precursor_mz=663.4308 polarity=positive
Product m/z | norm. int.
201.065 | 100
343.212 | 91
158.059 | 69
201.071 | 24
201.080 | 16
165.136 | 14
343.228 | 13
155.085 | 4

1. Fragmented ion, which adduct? [2M+Na]+
2. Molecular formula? C17H28N4O2
3. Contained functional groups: tertiary amine, urea, pyridine, piperazine
4. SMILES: Cc1cc(C)c(CNC(=O)N2CCN(C(C)(C)C)CC2)c(=O)[nH]1
5. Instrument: Bruker timsTOF Pro 2
6. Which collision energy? 60 eV
7. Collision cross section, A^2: 268.2
